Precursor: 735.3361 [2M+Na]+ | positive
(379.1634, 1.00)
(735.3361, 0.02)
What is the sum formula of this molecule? C20H24N2O4
Precursor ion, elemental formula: C40H48N4NaO8+
Which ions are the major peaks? 379.1634 C20H24N2NaO4+
Which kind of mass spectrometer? Bruker timsTOF Pro 2
Which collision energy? 20/40/60 eV combined
Collision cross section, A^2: 266.7
